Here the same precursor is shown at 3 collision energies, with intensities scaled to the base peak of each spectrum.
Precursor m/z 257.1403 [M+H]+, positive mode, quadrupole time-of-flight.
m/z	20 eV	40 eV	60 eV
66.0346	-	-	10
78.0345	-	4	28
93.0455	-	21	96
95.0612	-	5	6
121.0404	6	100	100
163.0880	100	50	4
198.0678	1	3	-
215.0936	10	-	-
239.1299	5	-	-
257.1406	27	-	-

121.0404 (C6H5N2O+) becomes the base peak at high energy, while 163.0880 (C9H11N2O+) holds that role at low energy.
FORMULA: C14H16N4O
SMILES: CC(C)Nc1ccc(C(=O)Nc2ccccn2)cn1
